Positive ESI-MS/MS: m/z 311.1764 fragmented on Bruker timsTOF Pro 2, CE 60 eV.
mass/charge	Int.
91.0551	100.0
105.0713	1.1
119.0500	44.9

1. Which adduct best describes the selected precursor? [M+H]+
2. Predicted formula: C19H22N2O2
3. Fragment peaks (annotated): 119.0500 C8H7O+, 91.0551 C7H7+
4. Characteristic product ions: 91.0551 = benzyl/tropylium
5. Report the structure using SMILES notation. Cc1ccc(C(=O)NCC(=O)NCCCc2ccccc2)cc1
6. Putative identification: 2-[(4-methylphenyl)formamido]-N-(3-phenylpropyl)acetamide
